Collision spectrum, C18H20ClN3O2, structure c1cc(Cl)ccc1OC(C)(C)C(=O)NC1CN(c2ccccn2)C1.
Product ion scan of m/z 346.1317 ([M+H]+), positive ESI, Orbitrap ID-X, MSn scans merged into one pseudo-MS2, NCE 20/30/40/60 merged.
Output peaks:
peak 75.023 I=59 [C6H3+]
peak 78.034 I=33 [C5H4N+]
peak 79.042 I=18 [C5H5N+]
peak 96.044 I=27 [C5H6NO+]
peak 107.060 I=13 [C6H7N2+]
peak 129.010 I=20 [C6H6ClO+]
peak 131.060 I=100 [C8H7N2+]
peak 132.068 I=48 [C8H8N2+]
peak 133.076 I=92 [C8H9N2+]
peak 138.994 I=75
peak 139.006 I=37
peak 148.087 I=11 [C8H10N3+]
peak 176.082 I=44 [C9H10N3O+]
peak 218.129 I=45 [C12H16N3O+]
peak 219.137 I=45
peak 346.131 I=55 [C18H21ClN3O2+]
